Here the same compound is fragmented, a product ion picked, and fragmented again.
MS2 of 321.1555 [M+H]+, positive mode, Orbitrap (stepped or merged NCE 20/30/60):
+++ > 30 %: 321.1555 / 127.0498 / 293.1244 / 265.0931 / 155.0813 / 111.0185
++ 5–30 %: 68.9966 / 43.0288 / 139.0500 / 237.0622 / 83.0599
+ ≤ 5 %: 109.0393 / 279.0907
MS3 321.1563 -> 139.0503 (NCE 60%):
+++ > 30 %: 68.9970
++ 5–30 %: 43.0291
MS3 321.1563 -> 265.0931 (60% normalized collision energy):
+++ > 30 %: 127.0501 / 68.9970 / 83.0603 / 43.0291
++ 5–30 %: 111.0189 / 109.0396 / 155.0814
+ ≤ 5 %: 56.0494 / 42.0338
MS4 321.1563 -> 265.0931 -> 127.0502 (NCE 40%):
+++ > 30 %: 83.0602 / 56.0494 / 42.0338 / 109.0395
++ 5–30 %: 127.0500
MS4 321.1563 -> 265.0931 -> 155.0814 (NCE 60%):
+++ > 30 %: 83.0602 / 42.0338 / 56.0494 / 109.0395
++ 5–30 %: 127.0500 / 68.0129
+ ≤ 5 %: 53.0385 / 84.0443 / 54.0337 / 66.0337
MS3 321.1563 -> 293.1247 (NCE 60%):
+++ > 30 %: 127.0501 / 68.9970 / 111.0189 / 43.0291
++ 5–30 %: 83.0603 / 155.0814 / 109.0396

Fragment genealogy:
C15H21N4O4+ -(C9H14N2O2)-> C6H7N2O2+
C15H21N4O4+ -(C4H8)-> C11H13N4O4+ -(C6H6N2O2)-> C5H7N2O2+
C15H21N4O4+ -(C4H8)-> C11H13N4O4+ -(C4H2N2O2)-> C7H11N2O2+
C15H21N4O4+ -(C2H4)-> C13H17N4O4+
Formula	C15H20N4O4
Smiles	c1(OCC)cc(OCC)nc(-n2ncc(C(=O)OCC)c2C)n1
